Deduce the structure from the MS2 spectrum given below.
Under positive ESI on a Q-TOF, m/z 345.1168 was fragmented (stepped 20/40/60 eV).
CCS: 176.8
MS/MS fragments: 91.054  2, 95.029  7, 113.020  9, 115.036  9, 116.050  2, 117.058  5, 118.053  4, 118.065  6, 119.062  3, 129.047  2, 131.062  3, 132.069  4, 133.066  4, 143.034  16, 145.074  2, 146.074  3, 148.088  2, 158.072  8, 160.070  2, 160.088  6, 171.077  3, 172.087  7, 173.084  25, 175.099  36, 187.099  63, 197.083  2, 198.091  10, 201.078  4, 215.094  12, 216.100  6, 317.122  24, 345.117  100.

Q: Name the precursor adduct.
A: [M+H]+
Q: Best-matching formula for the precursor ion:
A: C17H15F2N4O2+
Q: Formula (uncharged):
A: C17H14F2N4O2
Q: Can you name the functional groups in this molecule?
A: amide; benzene ring; aryl fluoride
Q: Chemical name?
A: 2-(2,4-difluorophenoxy)-N-[2-(4-methyl-4H-1,2,4-triazol-3-yl)phenyl]acetamide
Q: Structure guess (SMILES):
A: c1cccc(-c2nncn2C)c1NC(=O)COc1ccc(F)cc1F
